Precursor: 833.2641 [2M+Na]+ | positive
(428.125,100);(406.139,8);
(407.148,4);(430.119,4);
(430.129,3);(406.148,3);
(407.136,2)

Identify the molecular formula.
C19H23N3O5S
Instrument:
Bruker timsTOF Pro 2
Collision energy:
20/40/60 eV combined
CCS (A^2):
277.3
